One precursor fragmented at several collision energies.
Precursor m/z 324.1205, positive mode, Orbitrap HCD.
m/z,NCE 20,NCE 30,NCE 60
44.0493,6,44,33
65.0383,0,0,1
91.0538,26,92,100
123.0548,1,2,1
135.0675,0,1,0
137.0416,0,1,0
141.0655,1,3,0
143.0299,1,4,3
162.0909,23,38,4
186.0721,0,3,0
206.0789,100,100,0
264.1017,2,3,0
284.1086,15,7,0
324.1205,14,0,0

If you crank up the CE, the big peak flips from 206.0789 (C9H11F3NO+) to 91.0538 (C7H7+).
Which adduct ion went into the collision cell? [M+H]+. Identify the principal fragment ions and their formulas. 284.1086 C17H15FNO2+; 206.0789 C9H11F3NO+; 162.0909 C10H12NO+; 91.0538 C7H7+; 44.0493 C2H6N+. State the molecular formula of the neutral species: C17H16F3NO2. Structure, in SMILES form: O=C(Cc1ccccc1)NCCOc1cccc(C(F)(F)F)c1.
